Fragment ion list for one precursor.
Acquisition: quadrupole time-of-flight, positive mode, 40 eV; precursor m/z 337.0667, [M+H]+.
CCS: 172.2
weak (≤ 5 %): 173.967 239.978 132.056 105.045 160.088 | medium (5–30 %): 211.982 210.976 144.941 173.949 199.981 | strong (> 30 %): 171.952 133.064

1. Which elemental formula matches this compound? C14H17BrN4O
2. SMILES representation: C#CCN(C(=O)c1nc(NC(C)C)ncc1Br)C1CC1
